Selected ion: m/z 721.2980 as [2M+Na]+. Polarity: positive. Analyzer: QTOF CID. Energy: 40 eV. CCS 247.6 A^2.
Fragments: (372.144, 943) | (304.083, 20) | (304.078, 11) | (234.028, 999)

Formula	C19H19N5O2
Fragments	372.144 C19H19N5NaO2+, 234.028 C11H5N3NaO2+
Smiles	CC(C1CC1)N(CCC#N)C(=O)c1c[nH]n2c1nc(=O)c1ccccc12
